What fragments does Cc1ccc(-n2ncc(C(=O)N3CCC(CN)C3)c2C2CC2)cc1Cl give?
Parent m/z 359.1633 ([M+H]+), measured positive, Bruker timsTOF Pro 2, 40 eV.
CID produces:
169.089 32
195.093 188
196.100 403
204.058 38
215.047 26
216.046 47
229.054 25 C13H10ClN2+
230.062 55
231.069 999 C13H12ClN2+
259.064 360 C14H12ClN2O+
CCS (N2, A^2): 189.8
